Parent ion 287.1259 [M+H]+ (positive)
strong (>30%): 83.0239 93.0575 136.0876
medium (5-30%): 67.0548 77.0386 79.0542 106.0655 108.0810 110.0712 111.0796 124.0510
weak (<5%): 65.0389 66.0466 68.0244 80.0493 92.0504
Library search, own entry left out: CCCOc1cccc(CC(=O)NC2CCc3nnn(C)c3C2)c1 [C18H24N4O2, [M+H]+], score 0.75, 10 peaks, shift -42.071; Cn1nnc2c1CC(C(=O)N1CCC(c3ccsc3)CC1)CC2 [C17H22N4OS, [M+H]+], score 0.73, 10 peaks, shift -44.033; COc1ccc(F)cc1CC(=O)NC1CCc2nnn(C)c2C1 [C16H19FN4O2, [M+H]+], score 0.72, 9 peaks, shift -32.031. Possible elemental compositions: C10H15FN6O3 (-1.2 ppm), C13H14N6O2 (+2.8 ppm), C18H16F2O (+5.9 ppm), C12H18N2O6 (+7.5 ppm); 35 CHNOPSFCl formulas within 10 ppm. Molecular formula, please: C13H14N6O2. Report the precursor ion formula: C13H15N6O2+. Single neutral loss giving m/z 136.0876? C6H5N3O2. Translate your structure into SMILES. Cc1nc(-c2noc(C3CCc4nnn(C)c4C3)n2)co1. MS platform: Bruker timsTOF Pro 2. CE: 60 eV. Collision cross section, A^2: 165.0.
